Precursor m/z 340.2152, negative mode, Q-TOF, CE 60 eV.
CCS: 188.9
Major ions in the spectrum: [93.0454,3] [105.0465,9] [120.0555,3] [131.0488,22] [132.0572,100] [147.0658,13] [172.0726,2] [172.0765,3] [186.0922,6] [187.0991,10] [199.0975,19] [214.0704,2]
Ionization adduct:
[M-H]-
Best-fit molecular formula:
C19H27N5O
Which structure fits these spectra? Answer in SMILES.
O=C(N1CCC(Nc2ccc3nc(C)cn3n2)C1)C(C)(C)C1CCC1
